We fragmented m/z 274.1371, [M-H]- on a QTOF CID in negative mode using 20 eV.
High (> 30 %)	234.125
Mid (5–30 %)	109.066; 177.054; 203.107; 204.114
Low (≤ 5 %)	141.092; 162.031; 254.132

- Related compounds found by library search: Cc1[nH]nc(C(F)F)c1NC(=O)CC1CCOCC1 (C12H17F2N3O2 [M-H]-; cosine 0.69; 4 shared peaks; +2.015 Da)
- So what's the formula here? C12H19F2N3O2
- Which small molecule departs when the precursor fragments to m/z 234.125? F2H2
- Structure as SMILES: CCC(C)C(OC)C(=O)Nc1c(C(F)F)n[nH]c1C
